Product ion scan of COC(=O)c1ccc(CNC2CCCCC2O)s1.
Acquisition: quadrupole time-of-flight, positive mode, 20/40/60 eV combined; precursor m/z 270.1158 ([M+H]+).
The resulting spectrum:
155.0167 999
127.0218 375
111.9980 67
157.0136 61
84.0032 54
97.0109 51
99.0267 50
270.1156 28
96.0031 25
129.0181 24
